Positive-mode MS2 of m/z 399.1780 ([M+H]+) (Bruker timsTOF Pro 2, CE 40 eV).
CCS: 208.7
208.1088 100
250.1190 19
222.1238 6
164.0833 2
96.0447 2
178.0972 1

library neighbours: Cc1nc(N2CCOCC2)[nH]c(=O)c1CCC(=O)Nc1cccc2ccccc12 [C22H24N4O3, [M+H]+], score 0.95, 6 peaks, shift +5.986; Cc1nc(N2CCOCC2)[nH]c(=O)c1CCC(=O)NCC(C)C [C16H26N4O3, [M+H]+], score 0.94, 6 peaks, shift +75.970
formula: C19H22N6O4
precursor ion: C19H23N6O4+
fragments: 250.1190 C12H16N3O3+; 222.1238 C11H16N3O2+; 208.1088 C10H14N3O2+
rdbe: 12
smiles: Cc1nc(N2CCOCC2)[nH]c(=O)c1CCC(=O)Nc1ccc2[nH]c(=O)[nH]c2c1
